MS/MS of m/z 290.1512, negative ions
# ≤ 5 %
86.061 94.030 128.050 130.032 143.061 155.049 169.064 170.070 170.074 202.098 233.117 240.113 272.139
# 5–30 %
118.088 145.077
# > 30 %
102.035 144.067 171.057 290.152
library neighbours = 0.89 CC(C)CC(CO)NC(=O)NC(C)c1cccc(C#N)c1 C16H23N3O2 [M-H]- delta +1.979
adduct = [M-H]-
candidate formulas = C15H21N3O3 (+0.6 ppm), C13H23F2N3S (+1.4 ppm), C15H24ClF2N (+6.7 ppm), C13H18FN7 (-7.9 ppm); 15 CHNOPSFCl formulas within 10 ppm
formula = C15H21N3O3
fragments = 272.139 C15H18N3O2-; 171.057 C10H7N2O-; 170.074 C10H8N3-; 145.077 C9H9N2-; 144.067 C6H10NO3-; 118.088 C5H12NO2-; 102.035 C7H4N-
groups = alcohol; methoxy; nitrile; urea; benzene ring
smiles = COCC(C)(O)CNC(=O)NC(C)c1cccc(C#N)c1
instrument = Bruker timsTOF Pro 2
collision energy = stepped 20/40/60 eV
ccs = 173.7
